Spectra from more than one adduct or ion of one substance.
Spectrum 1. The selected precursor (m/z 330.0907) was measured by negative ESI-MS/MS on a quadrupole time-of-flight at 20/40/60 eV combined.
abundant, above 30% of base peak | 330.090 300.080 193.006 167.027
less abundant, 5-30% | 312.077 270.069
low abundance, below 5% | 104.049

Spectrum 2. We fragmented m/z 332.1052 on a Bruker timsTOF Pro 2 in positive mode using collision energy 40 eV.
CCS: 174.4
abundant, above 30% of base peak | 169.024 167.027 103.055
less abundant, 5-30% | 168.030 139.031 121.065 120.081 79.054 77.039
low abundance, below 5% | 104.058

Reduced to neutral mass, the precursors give 331.0980 from 330.0907 as [M-H]-, 331.0979 from 332.1052 as [M+H]+.
Formula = C18H18ClNO3
Fragments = from the [M+H]+ precursor, 167.027 C9H8ClO+; 139.031 C8H8Cl+; 121.065 C8H9O+; 120.081 C8H10N+; 103.055 C8H7+
Smiles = O=C(Cc1cc(Cl)cc2c1OCC2)NC(CO)c1ccccc1
